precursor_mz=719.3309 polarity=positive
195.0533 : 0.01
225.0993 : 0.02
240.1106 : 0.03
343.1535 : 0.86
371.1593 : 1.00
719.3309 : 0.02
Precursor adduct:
[2M+Na]+
Proposed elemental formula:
C19H20N6O
Give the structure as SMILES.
CC(C(=O)N1CCN(C)c2ccccc21)n1nnc(-c2ccccc2)n1
Instrument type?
Bruker timsTOF Pro 2
Collision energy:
stepped 20/40/60 eV
Collision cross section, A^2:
261.2
